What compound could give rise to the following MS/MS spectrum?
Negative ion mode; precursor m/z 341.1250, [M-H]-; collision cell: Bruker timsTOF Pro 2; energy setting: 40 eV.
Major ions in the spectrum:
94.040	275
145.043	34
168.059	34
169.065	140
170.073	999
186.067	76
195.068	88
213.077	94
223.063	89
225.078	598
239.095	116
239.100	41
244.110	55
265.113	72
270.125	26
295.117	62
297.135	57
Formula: C17H18N4O4
Smiles: COC1(C(=O)O)CCN(C(=O)c2cccc(Nc3cnccn3)c2)C1
